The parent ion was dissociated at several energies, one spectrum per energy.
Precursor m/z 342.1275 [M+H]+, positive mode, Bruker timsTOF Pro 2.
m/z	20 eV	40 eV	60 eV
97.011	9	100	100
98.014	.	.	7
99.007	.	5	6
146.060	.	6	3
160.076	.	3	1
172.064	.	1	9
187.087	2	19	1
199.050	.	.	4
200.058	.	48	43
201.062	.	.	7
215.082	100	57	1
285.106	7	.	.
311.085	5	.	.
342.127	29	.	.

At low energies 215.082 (C12H11N2O2+) dominates the spectrum; 97.011 (C5H5S+) does so at high energies.
Question: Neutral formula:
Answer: C18H19N3O2S
Question: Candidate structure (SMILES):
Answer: COc1ccccc1-c1nn(C)cc1C(=O)N(C)Cc1ccsc1
